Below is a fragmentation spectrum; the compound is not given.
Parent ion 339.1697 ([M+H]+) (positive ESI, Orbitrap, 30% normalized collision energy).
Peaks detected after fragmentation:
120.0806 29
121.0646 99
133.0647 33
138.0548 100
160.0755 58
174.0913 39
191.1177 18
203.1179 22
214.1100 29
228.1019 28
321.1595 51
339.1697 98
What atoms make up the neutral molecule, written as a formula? C20H22N2O3. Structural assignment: Cc1ccccc1OCC(=O)NCC1CC(=O)N(c2ccccc2)C1.
